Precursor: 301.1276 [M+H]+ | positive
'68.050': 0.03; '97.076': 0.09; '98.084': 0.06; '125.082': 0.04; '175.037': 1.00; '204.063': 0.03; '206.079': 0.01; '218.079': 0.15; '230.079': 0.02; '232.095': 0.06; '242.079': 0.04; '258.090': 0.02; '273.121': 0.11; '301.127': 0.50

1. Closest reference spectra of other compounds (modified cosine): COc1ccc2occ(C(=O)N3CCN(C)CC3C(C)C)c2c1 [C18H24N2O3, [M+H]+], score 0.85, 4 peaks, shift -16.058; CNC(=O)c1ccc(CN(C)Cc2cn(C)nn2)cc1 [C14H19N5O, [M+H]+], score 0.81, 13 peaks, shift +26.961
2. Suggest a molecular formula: C13H15F3N4O
3. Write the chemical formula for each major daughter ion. 218.079 C10H11F3NO+; 204.063 C9H9F3NO+; 175.037 C8H6F3O+; 125.082 C5H9N4+
4. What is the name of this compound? methyl[(1-methyl-1H-1,2,3-triazol-4-yl)methyl]{[4-(trifluoromethoxy)phenyl]methyl}amine
5. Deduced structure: CN(Cc1ccc(OC(F)(F)F)cc1)Cc1cn(C)nn1
6. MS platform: Bruker timsTOF Pro 2
7. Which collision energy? 20 eV
8. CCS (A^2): 166.9
